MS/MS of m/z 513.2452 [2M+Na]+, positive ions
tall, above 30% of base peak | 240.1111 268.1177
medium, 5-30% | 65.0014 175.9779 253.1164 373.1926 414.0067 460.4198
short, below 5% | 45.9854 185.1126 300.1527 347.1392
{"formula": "C12H15N5O", "fragments": "268.1177 C12H15N5NaO+; 65.0014 C4HO+", "rdbe": "8", "smiles": "O=C(NC1CCCCC1)c1ccc2nnnn2c1", "name": "N-cyclohexyl-[1,2,3,4]tetrazolo[1,5-a]pyridine-6-carboxamide", "instrument": "Bruker timsTOF Pro 2", "collision_energy": "40 eV", "ccs": "261.9"}
